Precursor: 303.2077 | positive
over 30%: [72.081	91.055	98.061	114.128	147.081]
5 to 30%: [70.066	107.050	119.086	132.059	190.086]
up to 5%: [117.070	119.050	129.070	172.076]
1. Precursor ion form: [M+H-H2O]+
2. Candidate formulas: C18H28N2O3 (+3.1 ppm), C11H25FN8O2 (+7.9 ppm), C18H31ClF2 (+8.6 ppm), C23H28O (-9.5 ppm); 15 CHNOPSFCl formulas within 10 ppm
3. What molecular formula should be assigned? C18H28N2O3
4. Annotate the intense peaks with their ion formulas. 147.081 C10H11O+; 132.059 C9H8O+; 119.086 C9H11+; 114.128 C7H16N+; 98.061 C5H8NO+; 91.055 C7H7+; 72.081 C4H10N+; 70.066 C4H8N+
5. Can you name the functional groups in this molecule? alcohol; urea; benzene ring
6. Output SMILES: O1CCC(CNC(=O)N(CC(C)(C)O)C(C)C)c2ccccc21
7. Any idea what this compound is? 1-[(3,4-dihydro-2H-1-benzopyran-4-yl)methyl]-3-(2-hydroxy-2-methylpropyl)-3-(propan-2-yl)urea
8. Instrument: Bruker timsTOF Pro 2
9. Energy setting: 40 eV
10. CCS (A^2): 169.8
